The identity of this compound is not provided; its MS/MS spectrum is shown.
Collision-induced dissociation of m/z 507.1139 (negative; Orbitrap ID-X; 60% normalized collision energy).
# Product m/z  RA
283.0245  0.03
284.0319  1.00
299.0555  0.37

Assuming [M+HCOO]-, what neutral mass results? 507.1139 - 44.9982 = 462.1157 Da.
A 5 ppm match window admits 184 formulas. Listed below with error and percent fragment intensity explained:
C20H18N10S2 -0.1 ppm, 100%
C27H15F5N2 +0.3 ppm, 100%
C25H12F2N8 +0.9 ppm, 100%
C22H22O11 -1.1 ppm, 100%
Tied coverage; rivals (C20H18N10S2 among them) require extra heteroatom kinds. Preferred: C22H22O11, -1.1 ppm, RDBE 12.
Fragment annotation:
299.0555 C16H11O6-, loss of C7H12O7
284.0319 C15H8O6-, loss of C8H15O7
283.0245 C15H7O6-, loss of C8H16O7
NPClassifier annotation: Shikimates and Phenylpropanoids; Flavonoids; Flavones
Everything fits COc1ccc(-c2cc(=O)c3c(O)cc(OC4OC(CO)C(O)C(O)C4O)cc3o2)cc1O, a C22H22O11 molecule.
Some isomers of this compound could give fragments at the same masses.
